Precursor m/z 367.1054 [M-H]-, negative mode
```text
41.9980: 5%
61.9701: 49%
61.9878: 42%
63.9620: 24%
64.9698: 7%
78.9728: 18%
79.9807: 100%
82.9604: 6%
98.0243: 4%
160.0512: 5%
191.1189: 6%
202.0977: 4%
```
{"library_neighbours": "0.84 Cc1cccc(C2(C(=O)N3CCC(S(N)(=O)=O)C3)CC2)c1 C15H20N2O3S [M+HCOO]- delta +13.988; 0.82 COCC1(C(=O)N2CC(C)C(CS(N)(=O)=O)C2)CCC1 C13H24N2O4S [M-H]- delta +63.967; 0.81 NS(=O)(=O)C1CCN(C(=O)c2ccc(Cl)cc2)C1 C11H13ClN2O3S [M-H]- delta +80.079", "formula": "C13H19F3N4O3S", "fragments": "79.9807 H2NO2S-, 78.9728 HNO2S-, 64.9698 HO2S-, 63.9620 O2S-, 61.9701 NOS-", "diagnostic_ions": "41.9980 = cyanate", "groups": "amide, sulfonamide, piperidine, pyrazole, trifluoromethyl", "smiles": "Cc1nn(CC(F)(F)F)cc1C(=O)N1CCCC(CS(N)(=O)=O)C1", "instrument": "Orbitrap ID-X", "collision_energy": "60% (normalized)"}
